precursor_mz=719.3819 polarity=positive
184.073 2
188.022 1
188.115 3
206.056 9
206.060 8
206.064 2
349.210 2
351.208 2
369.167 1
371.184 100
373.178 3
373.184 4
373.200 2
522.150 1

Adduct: [2M+Na]+
Formula: C21H24N4O
Rdbe: 12
Smiles: Cn1nccc1C1CCCCN1C(=O)c1ccc(Cc2ccccc2)[nH]1
Instrument: Bruker timsTOF Pro 2
Collision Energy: 40 eV
Ccs: 264.1
